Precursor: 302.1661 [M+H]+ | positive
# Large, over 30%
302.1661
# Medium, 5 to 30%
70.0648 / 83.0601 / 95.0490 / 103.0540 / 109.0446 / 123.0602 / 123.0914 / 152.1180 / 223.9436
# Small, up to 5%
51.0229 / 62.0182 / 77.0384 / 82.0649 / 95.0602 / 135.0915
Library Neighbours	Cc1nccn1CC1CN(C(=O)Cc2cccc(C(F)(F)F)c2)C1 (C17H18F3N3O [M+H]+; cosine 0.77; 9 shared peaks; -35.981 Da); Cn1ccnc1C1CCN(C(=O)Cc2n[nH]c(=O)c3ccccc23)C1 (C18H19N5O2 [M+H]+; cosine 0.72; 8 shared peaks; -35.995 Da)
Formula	C17H20FN3O
Fragments	152.1180 C8H14N3+, 123.0914 C7H11N2+, 123.0602 C8H8F+, 109.0446 C7H6F+, 103.0540 C8H7+, 95.0490 C6H7O+, 83.0601 C4H7N2+, 70.0648 C4H8N+
Rdbe	9
Smiles	Cc1nccn1CC1CN(C(=O)CCc2ccccc2F)C1
Instrument	Orbitrap ID-X, MSn scans merged into one pseudo-MS2
Collision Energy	stepped or merged NCE 20/40/45/60
